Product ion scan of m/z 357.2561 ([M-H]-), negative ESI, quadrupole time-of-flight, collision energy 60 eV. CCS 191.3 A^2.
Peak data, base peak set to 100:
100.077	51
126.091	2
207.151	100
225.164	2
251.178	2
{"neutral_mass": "358.2620", "precursor_ion": "C22H33N2O2-", "fragments": "207.151 C12H19N2O-; 100.077 C5H10NO-", "formula": "C22H34N2O2", "rdbe": "7", "groups": "amide; benzene ring", "smiles": "Cc1cccc(C)c1C(C)NC(=O)C1CCC(NC(=O)C(C)(C)C)CC1"}
